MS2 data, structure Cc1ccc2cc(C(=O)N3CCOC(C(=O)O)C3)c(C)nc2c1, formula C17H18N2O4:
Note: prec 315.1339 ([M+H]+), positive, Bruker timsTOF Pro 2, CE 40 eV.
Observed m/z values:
│ peak_mz │ Relative intensity (%) │ Ion │
│ 129.0701 │ 11 │  │
│ 141.0571 │ 4 │ C10H7N+ │
│ 156.0811 │ 100 │ C11H10N+ │
│ 158.0967 │ 5 │ C11H12N+ │
│ 184.0761 │ 76 │ C12H10NO+ │
│ 186.0913 │ 31 │ C12H12NO+ │
│ 287.1396 │ 11 │ C16H19N2O3+ │
│ 315.1346 │ 13 │ C17H19N2O4+ │
CCS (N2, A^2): 171.5
